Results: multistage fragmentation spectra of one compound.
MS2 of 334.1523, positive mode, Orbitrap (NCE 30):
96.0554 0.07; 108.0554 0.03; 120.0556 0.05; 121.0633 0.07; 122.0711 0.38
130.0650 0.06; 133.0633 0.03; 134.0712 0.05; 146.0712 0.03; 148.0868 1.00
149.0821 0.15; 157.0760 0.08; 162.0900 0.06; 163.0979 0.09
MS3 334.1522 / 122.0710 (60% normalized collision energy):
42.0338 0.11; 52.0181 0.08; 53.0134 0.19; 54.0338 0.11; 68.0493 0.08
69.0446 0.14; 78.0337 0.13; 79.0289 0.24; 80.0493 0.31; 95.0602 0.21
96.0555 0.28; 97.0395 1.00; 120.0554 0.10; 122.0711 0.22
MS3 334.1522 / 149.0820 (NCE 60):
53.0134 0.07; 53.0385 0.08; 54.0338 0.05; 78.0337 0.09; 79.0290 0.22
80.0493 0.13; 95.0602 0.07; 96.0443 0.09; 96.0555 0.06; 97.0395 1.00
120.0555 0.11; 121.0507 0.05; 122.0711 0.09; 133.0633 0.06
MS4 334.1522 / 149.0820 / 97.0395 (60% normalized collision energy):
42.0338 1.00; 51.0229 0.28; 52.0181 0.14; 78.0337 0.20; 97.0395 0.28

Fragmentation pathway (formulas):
C16H16N9+, minus C10H8N6 gives C6H8N3+
C16H16N9+, minus C9H7N5 gives C7H9N4+
ADDUCT: [M+H]+
FORMULA: C16H15N9
SMILES: c1cnc(N2CCN(c3nn4nnnc4c4ccccc34)CC2)nc1
NAME: 2-(4-{[1,2,3,4]TETRAZOLO[5,1-A]PHTHALAZIN-6-YL}PIPERAZIN-1-YL)PYRIMIDINE
